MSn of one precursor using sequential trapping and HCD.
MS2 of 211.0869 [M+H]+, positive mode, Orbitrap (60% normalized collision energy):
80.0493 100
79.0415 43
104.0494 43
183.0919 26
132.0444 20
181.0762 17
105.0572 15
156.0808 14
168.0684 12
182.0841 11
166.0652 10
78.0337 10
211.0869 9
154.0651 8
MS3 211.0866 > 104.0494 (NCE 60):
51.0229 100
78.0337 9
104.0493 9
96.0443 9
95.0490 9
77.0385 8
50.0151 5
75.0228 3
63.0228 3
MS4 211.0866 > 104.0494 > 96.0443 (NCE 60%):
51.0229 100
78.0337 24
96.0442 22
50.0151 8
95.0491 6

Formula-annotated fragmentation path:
C13H11N2O+ -(C6H5NO)-> C7H6N+
Assigned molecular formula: C13H10N2O. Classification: Organooxygen compounds / Carbonyl compounds. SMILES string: O=C(C=Cc1cccnc1)c1ccncc1.
